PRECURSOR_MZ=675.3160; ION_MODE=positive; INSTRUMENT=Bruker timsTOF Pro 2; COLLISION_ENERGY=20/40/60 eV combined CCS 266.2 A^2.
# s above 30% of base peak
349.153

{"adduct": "[2M+Na]+", "neutral_mass": "326.1630", "formula": "C19H22N2O3", "fragments": "349.153 C19H22N2NaO3+"}
